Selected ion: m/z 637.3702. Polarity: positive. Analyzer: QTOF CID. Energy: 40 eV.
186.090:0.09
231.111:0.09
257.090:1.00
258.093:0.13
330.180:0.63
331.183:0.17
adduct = [2M+Na]+
neutral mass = 307.1896
formula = C16H25N3O3
precursor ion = C32H50N6NaO6+
smiles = CCOc1ccccc1NC(C)C(=O)NC(=O)NC(C)(C)C
